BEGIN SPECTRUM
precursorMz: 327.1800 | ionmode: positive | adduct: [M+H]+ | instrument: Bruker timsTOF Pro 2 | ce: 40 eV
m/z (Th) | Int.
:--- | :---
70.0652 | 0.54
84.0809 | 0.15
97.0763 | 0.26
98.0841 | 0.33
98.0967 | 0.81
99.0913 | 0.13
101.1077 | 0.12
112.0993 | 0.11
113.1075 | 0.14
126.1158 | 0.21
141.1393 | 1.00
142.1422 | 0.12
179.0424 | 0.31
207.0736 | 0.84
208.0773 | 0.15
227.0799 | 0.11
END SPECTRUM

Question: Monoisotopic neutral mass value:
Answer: 326.1718
Question: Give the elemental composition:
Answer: C16H21F3N4
Question: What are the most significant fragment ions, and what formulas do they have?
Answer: 207.0736 C11H9F2N2+, 141.1393 C8H17N2+, 98.0967 C6H12N+
Question: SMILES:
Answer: C1CN(CC(C)Nc2ccc(C(F)(F)F)c(C#N)c2)CCN1C
